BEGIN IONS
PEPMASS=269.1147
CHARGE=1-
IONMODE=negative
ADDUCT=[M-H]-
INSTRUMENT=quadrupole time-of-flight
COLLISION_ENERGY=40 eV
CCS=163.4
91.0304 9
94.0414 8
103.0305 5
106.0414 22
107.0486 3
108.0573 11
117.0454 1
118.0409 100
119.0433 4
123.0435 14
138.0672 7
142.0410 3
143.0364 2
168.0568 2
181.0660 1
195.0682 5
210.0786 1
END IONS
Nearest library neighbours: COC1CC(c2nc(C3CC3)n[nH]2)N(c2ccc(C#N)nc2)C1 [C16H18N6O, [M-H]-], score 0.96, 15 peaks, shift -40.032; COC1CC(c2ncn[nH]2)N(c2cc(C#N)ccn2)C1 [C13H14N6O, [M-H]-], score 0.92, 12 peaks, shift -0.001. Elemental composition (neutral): C13H14N6O. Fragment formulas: 195.0682 C11H7N4-; 138.0672 C6H8N3O-; 118.0409 C6H4N3-; 108.0573 C5H6N3-; 106.0414 C5H4N3-; 103.0305 C6H3N2-; 94.0414 C4H4N3-; 91.0304 C5H3N2-. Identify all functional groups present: methoxy; nitrile; pyridine; pyrrolidine. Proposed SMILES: COC1CC(c2ncn[nH]2)N(c2ccc(C#N)nc2)C1.
